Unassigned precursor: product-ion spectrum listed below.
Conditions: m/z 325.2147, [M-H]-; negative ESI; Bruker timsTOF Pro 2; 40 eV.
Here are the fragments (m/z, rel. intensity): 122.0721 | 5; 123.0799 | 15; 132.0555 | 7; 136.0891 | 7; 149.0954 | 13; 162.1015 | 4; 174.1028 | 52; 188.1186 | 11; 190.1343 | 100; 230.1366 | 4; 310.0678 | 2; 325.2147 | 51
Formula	C18H26N6
Smiles	Cc1cnc(C)c(N2CC(c3nc(C(C)C)n[nH]3)C(C3CC3)C2)n1
